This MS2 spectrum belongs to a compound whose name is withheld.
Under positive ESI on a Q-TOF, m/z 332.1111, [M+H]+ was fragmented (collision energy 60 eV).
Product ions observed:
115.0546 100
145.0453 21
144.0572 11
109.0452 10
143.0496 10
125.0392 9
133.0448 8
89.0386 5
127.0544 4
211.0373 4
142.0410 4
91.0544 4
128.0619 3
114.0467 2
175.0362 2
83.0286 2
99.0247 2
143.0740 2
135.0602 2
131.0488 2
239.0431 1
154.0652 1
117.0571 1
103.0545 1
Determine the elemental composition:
C15H16F3NO4
Suggested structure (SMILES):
O=C(C1CC1c1ccccc1OC(F)(F)F)N1CC(O)(CO)C1
